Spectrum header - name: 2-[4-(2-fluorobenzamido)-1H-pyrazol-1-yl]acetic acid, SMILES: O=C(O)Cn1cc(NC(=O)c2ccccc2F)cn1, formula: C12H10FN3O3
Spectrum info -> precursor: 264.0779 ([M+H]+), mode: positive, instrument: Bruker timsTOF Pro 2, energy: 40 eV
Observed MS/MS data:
strong, > 30 %: m/z 123.0245
medium, 5–30 %: m/z 95.0282, 162.0595, 189.0463, 190.0540
weak, ≤ 5 %: m/z 122.0398, 134.0400, 163.0441, 189.0515
